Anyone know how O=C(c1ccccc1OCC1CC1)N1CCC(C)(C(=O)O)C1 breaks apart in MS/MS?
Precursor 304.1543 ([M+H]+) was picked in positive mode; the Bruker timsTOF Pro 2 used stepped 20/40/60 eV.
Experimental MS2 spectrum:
**STRONG (> 30 %)** 121.0293 130.0872 250.1077
**MEDIUM (5–30 %)** 84.0816 93.0341 112.0764 175.0764 304.1544
**WEAK (≤ 5 %)** 133.0293 147.0813 204.1029
CCS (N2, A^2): 171.1
